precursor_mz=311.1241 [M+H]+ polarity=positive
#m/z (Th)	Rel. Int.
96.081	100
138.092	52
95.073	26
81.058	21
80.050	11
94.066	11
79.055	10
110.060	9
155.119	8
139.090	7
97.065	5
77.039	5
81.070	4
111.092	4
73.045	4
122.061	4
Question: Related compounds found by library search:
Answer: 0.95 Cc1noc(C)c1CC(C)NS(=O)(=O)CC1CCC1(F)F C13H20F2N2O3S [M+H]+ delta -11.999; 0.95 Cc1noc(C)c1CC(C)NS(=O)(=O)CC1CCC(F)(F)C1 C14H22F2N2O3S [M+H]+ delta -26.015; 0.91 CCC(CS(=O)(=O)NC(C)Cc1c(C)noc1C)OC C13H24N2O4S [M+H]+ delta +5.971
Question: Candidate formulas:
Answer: C13H24FO3PS (+0.1 ppm), C14H18N2O6 (+1.1 ppm), C12H20F2N2O3S (+1.8 ppm); 46 CHNOPSFCl formulas within 10 ppm
Question: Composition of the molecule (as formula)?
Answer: C12H20F2N2O3S
Question: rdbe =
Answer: 3
Question: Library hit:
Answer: N-[1-(3,5-dimethyl-1,2-oxazol-4-yl)propan-2-yl]-3,3-difluorobutane-1-sulfonamide
Question: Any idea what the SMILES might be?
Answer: Cc1noc(C)c1CC(C)NS(=O)(=O)CCC(C)(F)F
Question: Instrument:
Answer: Bruker timsTOF Pro 2
Question: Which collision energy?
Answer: 40 eV
Question: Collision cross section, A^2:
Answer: 163.4
